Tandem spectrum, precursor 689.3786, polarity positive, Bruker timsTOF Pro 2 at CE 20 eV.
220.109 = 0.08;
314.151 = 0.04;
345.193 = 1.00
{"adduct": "[2M+H]+", "neutral_mass": "344.1848", "formula": "C18H24N4O3", "precursor_ion": "C36H49N8O6+", "rdbe": "9", "groups": "amide; lactam; furan; pyrazole", "smiles": "CCN(Cc1ccoc1)C(=O)C1CCC(=O)N(C)C1c1cnn(C)c1"}
